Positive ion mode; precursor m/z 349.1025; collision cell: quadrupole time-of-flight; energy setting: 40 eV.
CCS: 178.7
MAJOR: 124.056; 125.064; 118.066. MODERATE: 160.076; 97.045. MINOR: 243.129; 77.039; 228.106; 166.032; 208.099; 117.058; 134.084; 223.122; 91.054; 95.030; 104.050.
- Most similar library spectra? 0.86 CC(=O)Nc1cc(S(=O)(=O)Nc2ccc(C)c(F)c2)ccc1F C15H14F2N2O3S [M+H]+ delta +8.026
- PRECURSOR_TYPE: [M+H]+
- MONOISOTOPIC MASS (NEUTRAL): 348.0944
- Candidate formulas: C17H17FN2O3S (+2.4 ppm), C14H15F3N2O5 (+5.5 ppm), C16H20Cl2F2N2 (-5.6 ppm), C13H23ClF2O4S (-6.2 ppm), C11H22FO9P (-9.5 ppm); 107 CHNOPSFCl formulas within 10 ppm
- Write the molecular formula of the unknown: C17H17FN2O3S
- List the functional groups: amide; aniline nitrogen; sulfonamide; benzene ring; aryl fluoride
- Proposed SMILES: O=C(C)N1CCc2ccc(S(=O)(=O)Nc3ccc(F)cc3C)cc21
